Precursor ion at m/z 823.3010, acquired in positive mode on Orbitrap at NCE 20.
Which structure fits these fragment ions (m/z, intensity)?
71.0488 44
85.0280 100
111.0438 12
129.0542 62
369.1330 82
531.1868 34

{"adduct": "[M+H]+", "neutral_mass": "822.2946", "precursor_ion": "C39H51O19+", "fragments": "531.1868 C27H31O11+; 369.1330 C21H21O6+; 129.0542 C6H9O3+; 85.0280 C4H5O2+; 71.0488 C4H7O+", "formula": "C39H50O19", "rdbe": "15", "class": "Flavonoids / Flavonoid glycosides", "np_class": "Shikimates and Phenylpropanoids > Flavonoids > Flavonols", "groups": "phenol, alcohol, methoxy, glycoside, benzene ring, prenyl", "smiles": "COc1ccc(-c2oc3c(CC=C(C)C)c(OC4OC(CO)C(O)C(O)C4O)cc(O)c3c(=O)c2OC2OC(C)C(O)C(O)C2OC2OC(C)C(O)C(O)C2O)cc1", "name": "Epimedin C", "reported_from": "Epimedium diphyllum, Epimedium brevicornu, Epimedium wushanense and others"}
